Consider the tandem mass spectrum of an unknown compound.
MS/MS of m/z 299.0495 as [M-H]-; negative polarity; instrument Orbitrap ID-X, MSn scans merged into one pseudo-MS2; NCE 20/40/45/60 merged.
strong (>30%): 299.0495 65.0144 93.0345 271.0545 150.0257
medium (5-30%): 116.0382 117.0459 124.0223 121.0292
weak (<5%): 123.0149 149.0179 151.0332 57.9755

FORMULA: C15H12N2O3S
SMILES: O=C(Nc1sc(C)c(C)c1C#N)c1ccc2c(c1)OCO2
